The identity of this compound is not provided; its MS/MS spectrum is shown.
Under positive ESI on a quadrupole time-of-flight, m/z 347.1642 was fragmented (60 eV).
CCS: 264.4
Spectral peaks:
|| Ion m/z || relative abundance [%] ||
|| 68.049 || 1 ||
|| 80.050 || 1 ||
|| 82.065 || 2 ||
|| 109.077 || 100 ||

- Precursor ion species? [M+H]+
- What's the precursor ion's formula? C18H24ClN4O+
- What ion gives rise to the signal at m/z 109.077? C6H9N2+
- Candidate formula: C18H23ClN4O
- DBE: 9
- Predicted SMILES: Cc1nn(C)cc1CN1CCN(C(=O)Cc2cccc(Cl)c2)CC1
